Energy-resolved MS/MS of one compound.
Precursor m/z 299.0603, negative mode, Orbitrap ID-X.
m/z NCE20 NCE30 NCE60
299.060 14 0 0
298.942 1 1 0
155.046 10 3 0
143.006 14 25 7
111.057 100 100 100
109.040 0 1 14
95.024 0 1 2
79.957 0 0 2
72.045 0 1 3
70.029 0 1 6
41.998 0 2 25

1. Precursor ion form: [M-H]-
2. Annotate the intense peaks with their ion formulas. 155.046 C6H7N2O3-, 143.006 C7H5ClF-, 111.057 C5H7N2O-, 109.040 C5H5N2O-, 41.998 CNO-
3. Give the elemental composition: C13H14ClFN2O3
4. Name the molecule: [1-(2-chloro-4-fluorobenzyl)-3-oxo-2-piperazinyl]acetic acid
5. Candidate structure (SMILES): O=C(O)CC1C(=O)NCCN1Cc1ccc(F)cc1Cl
